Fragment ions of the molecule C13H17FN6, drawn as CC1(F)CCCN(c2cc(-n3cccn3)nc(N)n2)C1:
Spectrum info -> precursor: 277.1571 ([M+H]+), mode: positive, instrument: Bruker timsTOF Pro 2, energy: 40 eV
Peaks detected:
257.151 999 C13H17N6+
189.089 797 C8H9N6+
147.092 644
229.120 395 C11H13N6+
167.099 305
161.083 205 C8H9N4+
212.093 171 C11H10N5+
277.157 168 C13H18FN6+
119.061 117
170.071 95 C10H8N3+
139.067 92
227.105 85 C11H11N6+
187.098 76 C10H11N4+
132.069 61
120.081 61
81.070 58 C6H9+
Collision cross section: 163.0
